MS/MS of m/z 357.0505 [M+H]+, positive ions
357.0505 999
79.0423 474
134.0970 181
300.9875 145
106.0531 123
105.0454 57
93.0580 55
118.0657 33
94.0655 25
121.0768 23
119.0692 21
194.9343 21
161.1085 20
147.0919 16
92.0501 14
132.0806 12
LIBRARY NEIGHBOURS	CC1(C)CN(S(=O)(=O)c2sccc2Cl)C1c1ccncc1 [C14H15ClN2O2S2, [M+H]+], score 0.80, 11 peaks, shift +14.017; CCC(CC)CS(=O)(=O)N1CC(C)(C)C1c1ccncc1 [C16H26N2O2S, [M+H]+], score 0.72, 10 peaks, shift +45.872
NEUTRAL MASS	356.0420
FORMULA	C15H17ClN2O2S2
SMILES	Cc1cc(S(=O)(=O)N2CC(C)(C)C2c2cccnc2)sc1Cl
INSTRUMENT	Bruker timsTOF Pro 2
COLLISION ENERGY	20/40/60 eV combined
